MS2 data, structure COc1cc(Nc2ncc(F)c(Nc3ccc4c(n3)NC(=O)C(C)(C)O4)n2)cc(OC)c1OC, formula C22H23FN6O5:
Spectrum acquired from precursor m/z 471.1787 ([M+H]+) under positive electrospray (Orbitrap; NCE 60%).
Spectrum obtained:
<pre>
69.0333 / 100;
195.0768 / 54;
393.1321 / 49;
263.0944 / 40;
361.1048 / 38;
219.0879 / 37;
240.0884 / 33;
405.1333 / 32
</pre>
